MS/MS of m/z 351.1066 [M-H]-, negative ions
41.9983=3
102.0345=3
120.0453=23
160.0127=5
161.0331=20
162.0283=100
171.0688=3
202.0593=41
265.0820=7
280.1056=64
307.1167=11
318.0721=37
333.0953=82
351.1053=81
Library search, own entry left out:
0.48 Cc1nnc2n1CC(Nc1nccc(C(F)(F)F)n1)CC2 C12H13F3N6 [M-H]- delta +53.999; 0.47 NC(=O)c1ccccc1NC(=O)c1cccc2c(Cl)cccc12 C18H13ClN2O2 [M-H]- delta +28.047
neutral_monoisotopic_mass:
352.1147
So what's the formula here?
C16H15F3N4O2
Which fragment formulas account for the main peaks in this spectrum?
333.0953 C16H12F3N4O-, 280.1056 C14H13F3N3-, 162.0283 C5H3F3N3-
Candidate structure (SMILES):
CC1(C)c2cccc(C(=O)NO)c2CN1c1cnc(C(F)(F)F)cn1
Instrument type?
Orbitrap ID-X
Collision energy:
stepped or merged NCE 20/30/60
